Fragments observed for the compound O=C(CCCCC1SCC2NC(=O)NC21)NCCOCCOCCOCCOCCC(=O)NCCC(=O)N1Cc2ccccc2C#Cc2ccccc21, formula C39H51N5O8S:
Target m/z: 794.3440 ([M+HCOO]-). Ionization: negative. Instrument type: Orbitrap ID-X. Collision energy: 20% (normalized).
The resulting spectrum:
748.336 7
677.299 7
489.237 4
418.200 100
372.212 5
